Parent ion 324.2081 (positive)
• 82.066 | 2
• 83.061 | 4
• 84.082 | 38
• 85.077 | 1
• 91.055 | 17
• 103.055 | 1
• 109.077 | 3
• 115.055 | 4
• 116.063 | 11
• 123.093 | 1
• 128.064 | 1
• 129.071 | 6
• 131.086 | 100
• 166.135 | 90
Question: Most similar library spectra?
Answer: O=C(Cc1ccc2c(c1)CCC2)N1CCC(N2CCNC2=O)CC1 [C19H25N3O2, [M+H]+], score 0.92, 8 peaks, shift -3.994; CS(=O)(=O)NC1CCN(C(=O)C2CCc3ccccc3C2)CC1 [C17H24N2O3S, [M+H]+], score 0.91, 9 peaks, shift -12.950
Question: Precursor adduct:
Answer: [M+H]+
Question: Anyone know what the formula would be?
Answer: C20H25N3O
Question: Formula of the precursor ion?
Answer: C20H26N3O+
Question: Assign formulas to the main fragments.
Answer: 166.135 C9H16N3+, 131.086 C10H11+, 129.071 C10H9+, 116.063 C9H8+, 115.055 C9H7+, 91.055 C7H7+, 84.082 C5H10N+, 83.061 C4H7N2+
Question: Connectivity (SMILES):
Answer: Cn1nccc1C1CCN(C(=O)Cc2cccc(C3CC3)c2)CC1
Question: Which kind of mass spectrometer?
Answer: Bruker timsTOF Pro 2
Question: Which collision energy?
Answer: 40 eV
